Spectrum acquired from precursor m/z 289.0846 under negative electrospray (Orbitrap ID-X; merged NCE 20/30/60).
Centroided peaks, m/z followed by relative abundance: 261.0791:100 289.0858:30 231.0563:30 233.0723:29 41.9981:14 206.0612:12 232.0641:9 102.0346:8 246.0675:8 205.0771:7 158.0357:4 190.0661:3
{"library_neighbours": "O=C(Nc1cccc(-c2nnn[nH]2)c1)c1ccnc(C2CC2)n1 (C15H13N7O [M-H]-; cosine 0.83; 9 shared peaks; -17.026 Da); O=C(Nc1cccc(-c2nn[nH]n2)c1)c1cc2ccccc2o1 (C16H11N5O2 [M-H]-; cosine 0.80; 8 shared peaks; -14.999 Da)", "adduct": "[M-H]-", "neutral_mass": "290.0916", "formula": "C15H10N6O", "precursor_ion": "C15H9N6O-", "diagnostic_ions": "41.9981 = cyanate", "smiles": "N#Cc1cccc(C(=O)Nc2cccc(-c3nn[nH]n3)c2)c1"}
